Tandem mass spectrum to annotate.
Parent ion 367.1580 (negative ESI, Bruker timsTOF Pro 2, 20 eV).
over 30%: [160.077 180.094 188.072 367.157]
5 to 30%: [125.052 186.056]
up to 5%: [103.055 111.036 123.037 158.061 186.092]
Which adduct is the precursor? [M-H]-. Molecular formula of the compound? C20H21FN4O2. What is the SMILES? CN1CC(C(=O)N2CCN(c3cncc(F)c3)CC2)c2ccccc2C1=O.
